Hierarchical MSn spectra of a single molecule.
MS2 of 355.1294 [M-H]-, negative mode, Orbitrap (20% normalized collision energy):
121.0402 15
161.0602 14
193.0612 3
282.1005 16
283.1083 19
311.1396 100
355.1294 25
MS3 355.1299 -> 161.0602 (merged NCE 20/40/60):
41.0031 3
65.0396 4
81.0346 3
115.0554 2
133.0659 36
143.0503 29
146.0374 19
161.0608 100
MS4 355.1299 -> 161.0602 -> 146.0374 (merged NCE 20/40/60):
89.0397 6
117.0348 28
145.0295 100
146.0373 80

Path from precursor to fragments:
C19H19N2O5- -(C9H10N2O3)-> C10H9O2- -(CH3)-> C9H6O2-
What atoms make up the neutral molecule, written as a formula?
C19H20N2O5
Structural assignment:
C(C)Oc1cc2c(cc1CNC(=O)c1cccc(C(=O)O)n1)OC(C)C2
